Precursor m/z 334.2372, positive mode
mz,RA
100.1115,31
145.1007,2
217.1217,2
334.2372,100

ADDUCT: [M+H]+
CANDIDATE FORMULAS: C18H33F2NS (-0.8 ppm), C20H31NO3 (-1.4 ppm), C13H28FN7O2 (+3.2 ppm), C13H31N7OS (-3.5 ppm), C17H32FNO4 (-4.8 ppm); 7 CHNOPSFCl formulas within 5 ppm
FORMULA: C20H31NO3
SMILES: CCN(CC)CCOCCOC(=O)C1(c2ccccc2)CCCC1
NAME: carbetapentane
INSTRUMENT: Orbitrap ID-X
COLLISION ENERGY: NCE 20
